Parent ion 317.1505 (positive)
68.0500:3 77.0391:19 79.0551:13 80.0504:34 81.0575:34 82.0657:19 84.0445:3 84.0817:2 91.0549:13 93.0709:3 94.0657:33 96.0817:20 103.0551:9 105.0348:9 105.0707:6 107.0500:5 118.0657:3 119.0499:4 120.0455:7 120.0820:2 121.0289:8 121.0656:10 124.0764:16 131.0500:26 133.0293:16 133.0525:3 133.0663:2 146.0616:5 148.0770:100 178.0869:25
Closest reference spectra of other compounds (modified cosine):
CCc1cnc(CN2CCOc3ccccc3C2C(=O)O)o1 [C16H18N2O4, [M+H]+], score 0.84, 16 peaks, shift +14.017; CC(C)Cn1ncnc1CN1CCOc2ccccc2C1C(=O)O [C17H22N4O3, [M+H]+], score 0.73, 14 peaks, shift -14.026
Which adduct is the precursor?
[M+H]+
Composition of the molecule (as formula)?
C17H20N2O4
Notes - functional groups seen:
carboxylic acid, tertiary amine, benzene ring
Please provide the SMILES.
CC(C)c1cnc(CN2CCOc3ccccc3C2C(=O)O)o1
MS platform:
Bruker timsTOF Pro 2
Energy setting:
60 eV
CCS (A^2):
174.7
